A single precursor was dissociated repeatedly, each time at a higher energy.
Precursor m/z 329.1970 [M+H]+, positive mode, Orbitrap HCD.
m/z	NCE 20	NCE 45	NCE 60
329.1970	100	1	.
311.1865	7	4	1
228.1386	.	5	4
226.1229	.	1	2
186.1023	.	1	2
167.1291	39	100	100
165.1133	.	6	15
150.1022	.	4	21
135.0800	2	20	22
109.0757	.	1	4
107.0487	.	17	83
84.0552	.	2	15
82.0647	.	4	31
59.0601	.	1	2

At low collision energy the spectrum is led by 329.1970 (C18H25N4O2+); at high energy, 167.1291 (C8H15N4+) takes over.
What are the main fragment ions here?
167.1291 C8H15N4+; 165.1133 C8H13N4+; 150.1022 C8H12N3+; 135.0800 C9H11O+; 107.0487 C7H7O+; 84.0552 C3H6N3+; 82.0647 C5H8N+
Best-fit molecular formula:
C18H24N4O2
Resolved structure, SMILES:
CCOc1ccc(CC(=O)N2CCC(c3nncn3C)CC2)cc1
Compound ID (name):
2-(4-ETHOXYPHENYL)-1-[4-(4-METHYL-4H-1,2,4-TRIAZOL-3-YL)PIPERIDIN-1-YL]ETHAN-1-ONE
